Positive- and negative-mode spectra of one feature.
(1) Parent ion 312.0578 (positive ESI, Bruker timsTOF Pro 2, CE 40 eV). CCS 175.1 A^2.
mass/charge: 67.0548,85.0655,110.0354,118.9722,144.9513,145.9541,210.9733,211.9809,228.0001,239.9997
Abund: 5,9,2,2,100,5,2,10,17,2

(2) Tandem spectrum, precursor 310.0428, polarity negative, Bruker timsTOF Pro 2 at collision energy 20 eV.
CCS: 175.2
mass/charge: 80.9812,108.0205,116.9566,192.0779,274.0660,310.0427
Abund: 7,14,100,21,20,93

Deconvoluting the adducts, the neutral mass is 311.0505 from 312.0578 as [M+H]+, 311.0501 from 310.0428 as [M-H]-.
Formula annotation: C13H14ClN3O2S. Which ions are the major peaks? from the [M+H]+ precursor, 228.0001 C8H7ClN3OS+; 144.9513 C5H2ClOS+; 85.0655 C5H9O+; 67.0548 C5H7+. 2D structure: O=C(Nc1cnn(CC2CCCO2)c1)c1ccc(Cl)s1. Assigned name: 5-chloro-N-{1-[(oxolan-2-yl)methyl]-1H-pyrazol-4-yl}thiophene-2-carboxamide.
